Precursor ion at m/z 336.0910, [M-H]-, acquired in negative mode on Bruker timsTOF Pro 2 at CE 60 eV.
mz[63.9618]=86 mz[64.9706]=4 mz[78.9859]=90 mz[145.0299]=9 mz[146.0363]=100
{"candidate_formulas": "C16H19NO5S (-0.3 ppm), C14H16ClF4N3 (+4.1 ppm), C12H13ClFN9 (+4.8 ppm); 75 CHNOPSFCl formulas within 10 ppm", "formula": "C16H19NO5S", "fragments": "146.0363 C9H6O2-; 145.0299 C9H5O2-; 78.9859 CH3O2S-; 64.9706 HO2S-; 63.9618 O2S-", "rdbe": "8", "smiles": "COc1ccc2oc(C)c(C(=O)NC3(C)CCS(=O)(=O)C3)c2c1"}
